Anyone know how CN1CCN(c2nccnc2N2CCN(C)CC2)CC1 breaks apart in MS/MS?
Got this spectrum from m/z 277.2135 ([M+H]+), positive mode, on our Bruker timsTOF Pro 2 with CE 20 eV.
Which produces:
30-100%: 163.0985, 277.2139, 220.1562
5-30%: 218.1406, 246.1718, 84.0813, 136.0872, 137.0836
0-5%: 232.1558, 161.0833, 177.1147, 206.1407, 217.1333, 189.1140
